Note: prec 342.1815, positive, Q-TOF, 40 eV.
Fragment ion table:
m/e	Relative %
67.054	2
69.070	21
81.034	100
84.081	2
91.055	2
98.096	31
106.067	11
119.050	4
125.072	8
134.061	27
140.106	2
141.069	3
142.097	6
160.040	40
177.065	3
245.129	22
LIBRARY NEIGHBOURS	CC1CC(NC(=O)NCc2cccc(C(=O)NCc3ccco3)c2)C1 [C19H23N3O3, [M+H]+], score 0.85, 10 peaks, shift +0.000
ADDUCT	[M+H]+
CANDIDATE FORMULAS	C19H23N3O3 (+0.8 ppm), C16H27ClF3NO (+2.6 ppm), C14H29F2N3S2 (-8.4 ppm); 42 CHNOPSFCl formulas within 10 ppm
FORMULA	C19H23N3O3
SMILES	C1CCC1CNC(=O)NCc1cccc(C(=O)NCc2ccco2)c1
NAME	3-({[(cyclobutylmethyl)carbamoyl]amino}methyl)-N-[(furan-2-yl)methyl]benzamide
